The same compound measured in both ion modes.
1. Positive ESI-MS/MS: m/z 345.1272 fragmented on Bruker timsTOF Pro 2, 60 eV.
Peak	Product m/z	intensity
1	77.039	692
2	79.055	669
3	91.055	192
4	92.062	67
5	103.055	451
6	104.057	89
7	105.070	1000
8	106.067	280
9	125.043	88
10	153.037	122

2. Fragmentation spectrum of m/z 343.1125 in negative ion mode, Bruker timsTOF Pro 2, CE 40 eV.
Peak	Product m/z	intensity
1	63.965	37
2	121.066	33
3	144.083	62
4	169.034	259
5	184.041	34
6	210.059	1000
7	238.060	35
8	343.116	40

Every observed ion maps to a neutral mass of 344.1199 from 345.1272 as [M+H]+, 344.1198 from 343.1125 as [M-H]-.
MolecularFormula: C18H20N2O3S. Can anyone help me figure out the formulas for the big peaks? from the [M+H]+ precursor, 105.070 C8H9+; 103.055 C8H7+; 91.055 C7H7+; 79.055 C6H7+; 77.039 C6H5+. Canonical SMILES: Cc1ccc(S(=O)(=O)NC2CCN(c3ccccc3)C2=O)cc1C.
